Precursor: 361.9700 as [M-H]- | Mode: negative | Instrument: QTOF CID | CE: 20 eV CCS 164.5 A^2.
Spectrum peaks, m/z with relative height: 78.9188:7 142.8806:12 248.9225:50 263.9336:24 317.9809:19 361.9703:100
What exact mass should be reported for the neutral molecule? 362.9776. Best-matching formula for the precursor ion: C12H13BrNO5S-. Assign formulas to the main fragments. 317.9809 C11H13BrNO3S-; 263.9336 C7H7BrNO3S-; 248.9225 C7H6BrO3S-. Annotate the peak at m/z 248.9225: C7H6BrO3S-. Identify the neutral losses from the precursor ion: CO2 (carbon dioxide) to 317.9809. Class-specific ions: 78.9188 = bromide. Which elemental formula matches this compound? C12H14BrNO5S. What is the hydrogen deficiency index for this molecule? 6. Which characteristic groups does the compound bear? carboxylic acid, methoxy, sulfonamide, benzene ring, aryl bromide. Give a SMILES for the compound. COc1ccc(Br)c(S(=O)(=O)NC2CC(C(=O)O)C2)c1. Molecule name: 3-(2-bromo-5-methoxybenzenesulfonamido)cyclobutane-1-carboxylic acid.
